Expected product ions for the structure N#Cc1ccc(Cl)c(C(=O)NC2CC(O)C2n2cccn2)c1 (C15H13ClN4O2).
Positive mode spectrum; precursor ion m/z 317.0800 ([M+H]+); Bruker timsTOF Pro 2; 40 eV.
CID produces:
68.050: 2
69.045: 10
100.018: 3
135.995: 13
163.990: 100
181.017: 2
Ion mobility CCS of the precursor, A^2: 172.9
